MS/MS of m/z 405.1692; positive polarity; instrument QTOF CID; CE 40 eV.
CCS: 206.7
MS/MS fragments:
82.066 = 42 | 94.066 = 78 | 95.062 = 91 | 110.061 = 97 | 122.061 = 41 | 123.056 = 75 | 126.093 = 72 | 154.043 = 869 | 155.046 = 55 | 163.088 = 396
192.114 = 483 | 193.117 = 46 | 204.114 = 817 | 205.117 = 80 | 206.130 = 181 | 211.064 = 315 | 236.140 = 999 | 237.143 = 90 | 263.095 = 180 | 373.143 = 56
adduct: [M+H]+
formula: C20H25ClN4O3
smiles: COC1(c2nc(C3CC3)no2)CCN(CC(=O)Nc2cccc(Cl)c2C)CC1
